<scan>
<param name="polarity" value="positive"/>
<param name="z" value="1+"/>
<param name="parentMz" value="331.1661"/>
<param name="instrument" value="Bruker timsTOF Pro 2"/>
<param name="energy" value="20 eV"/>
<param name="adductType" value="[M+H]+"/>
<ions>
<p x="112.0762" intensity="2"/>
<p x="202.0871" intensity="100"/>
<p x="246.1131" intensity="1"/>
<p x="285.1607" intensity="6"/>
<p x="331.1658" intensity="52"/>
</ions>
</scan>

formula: C18H22N2O4
fragments: 285.1607 C17H21N2O2+; 202.0871 C12H12NO2+
neutral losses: CH2O2 (formic acid (or H2O + CO)) to 285.1607
rdbe: 9
name: 3-methyl-1-{4-[(2-oxopyrrolidin-1-yl)methyl]benzoyl}pyrrolidine-3-carboxylic acid
smiles: CC1(C(=O)O)CCN(C(=O)c2ccc(CN3CCCC3=O)cc2)C1
